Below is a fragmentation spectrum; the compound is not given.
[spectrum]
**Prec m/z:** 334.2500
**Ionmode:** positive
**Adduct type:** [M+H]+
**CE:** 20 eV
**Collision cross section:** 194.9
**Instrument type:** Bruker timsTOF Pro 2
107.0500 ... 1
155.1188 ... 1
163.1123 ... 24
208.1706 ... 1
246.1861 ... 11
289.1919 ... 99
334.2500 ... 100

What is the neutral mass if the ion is [M+H]+? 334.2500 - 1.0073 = 333.2427 Da.
Taking C19H31N3O2 from the 10 candidates at 10 ppm (+3.3 ppm error, RDBE 6).
Assigned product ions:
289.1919 C17H25N2O2+, loss of dimethylamine or ethylamine (C2H7N)
246.1861 C16H24NO+, loss of C3H8N2O
163.1123 C11H15O+, loss of C8H17N3O
Suggested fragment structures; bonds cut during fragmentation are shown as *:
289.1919 *C(=O)NC1CCCN(Cc2cccc(OCC(C)C)c2)C1
246.1861 *C1CCCN(Cc2cccc(OCC(C)C)c2)C1
163.1123 *Cc1cccc(OCC(C)C)c1
Answer: C19H31N3O2, CC(C)COc1cccc(CN2CCCC(NC(=O)N(C)C)C2)c1
This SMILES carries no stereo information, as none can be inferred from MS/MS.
